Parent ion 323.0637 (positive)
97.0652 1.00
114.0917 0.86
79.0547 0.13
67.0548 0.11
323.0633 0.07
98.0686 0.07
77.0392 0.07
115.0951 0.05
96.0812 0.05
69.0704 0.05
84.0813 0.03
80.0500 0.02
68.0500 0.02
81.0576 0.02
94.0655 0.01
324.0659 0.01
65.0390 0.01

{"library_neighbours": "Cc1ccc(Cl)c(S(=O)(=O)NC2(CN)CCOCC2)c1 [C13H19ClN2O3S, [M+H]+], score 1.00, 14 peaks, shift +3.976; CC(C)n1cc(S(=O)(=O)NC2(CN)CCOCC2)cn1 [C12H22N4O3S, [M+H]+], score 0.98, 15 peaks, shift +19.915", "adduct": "[M+H]+", "neutral_mass": "322.0554", "candidate_formulas": "C20H12ClFO (+1.1 ppm), C16H13F2O3P (-1.9 ppm), C12H16ClFN2O3S (+3.1 ppm), C8H6F4N8O2 (+4.5 ppm), C13H8F6N2O (+7.3 ppm); 97 CHNOPSFCl formulas within 10 ppm", "formula": "C12H16ClFN2O3S", "fragments": "114.0917 C6H12NO+, 97.0652 C6H9O+, 96.0812 C6H10N+, 79.0547 C6H7+, 67.0548 C5H7+", "smiles": "NCC1(NS(=O)(=O)c2cc(F)cc(Cl)c2)CCOCC1", "instrument": "Bruker timsTOF Pro 2", "collision_energy": "20/40/60 eV combined", "ccs": "173.9"}
